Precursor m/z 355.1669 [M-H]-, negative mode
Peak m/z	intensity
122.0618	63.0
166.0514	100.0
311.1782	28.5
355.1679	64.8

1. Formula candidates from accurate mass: C20H24N2O4 (+1.6 ppm), C18H29O5P (-3.0 ppm), C18H23F3N2O2 (+8.5 ppm), C10H28N8O2S2 (-9.8 ppm); 60 CHNOPSFCl formulas within 10 ppm
2. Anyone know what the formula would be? C20H24N2O4
3. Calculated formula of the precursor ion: C20H23N2O4-
4. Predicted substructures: ester; amide; benzene ring; pyridine
5. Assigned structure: Cc1cc(C)c(CCNC(=O)COC(=O)c2ccc(C)[nH]c2=O)c(C)c1
6. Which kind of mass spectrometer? Bruker timsTOF Pro 2
7. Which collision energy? 20 eV
8. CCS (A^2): 178.8
